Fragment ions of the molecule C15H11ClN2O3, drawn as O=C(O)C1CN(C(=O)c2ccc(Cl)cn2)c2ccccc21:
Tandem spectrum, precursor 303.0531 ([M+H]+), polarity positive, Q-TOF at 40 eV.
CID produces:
76.019 4
91.055 2
111.996 100
118.066 23
130.006 7
139.990 15
Ion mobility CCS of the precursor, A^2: 161.9
